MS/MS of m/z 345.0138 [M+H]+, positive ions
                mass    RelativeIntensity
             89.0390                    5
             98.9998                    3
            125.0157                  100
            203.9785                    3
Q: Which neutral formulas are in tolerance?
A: C13H13ClN2O3S2 (+2.6 ppm), C8H10F5O7P (-5.5 ppm), C10H8F4N2O5S (-7.2 ppm), C7H9ClF4N2O7 (+9.0 ppm); 144 CHNOPSFCl formulas within 10 ppm
Q: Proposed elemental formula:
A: C13H13ClN2O3S2
Q: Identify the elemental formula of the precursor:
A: C13H14ClN2O3S2+
Q: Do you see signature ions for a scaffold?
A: 125.0157 = chlorobenzyl
Q: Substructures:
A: amide, sulfonamide, benzene ring, thiophene, aryl chloride
Q: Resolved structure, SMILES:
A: CNS(=O)(=O)c1csc(C(=O)NCc2cccc(Cl)c2)c1
Q: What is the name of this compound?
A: N-[(3-chlorophenyl)methyl]-4-(methylsulfamoyl)thiophene-2-carboxamide
Q: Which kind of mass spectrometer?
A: Bruker timsTOF Pro 2
Q: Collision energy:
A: 40 eV
Q: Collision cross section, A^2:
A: 183.2
